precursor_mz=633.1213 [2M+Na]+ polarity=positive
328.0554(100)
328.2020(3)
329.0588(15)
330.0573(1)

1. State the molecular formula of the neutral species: C14H15N3OS2
2. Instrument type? Bruker timsTOF Pro 2
3. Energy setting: 20 eV
4. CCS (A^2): 230.3
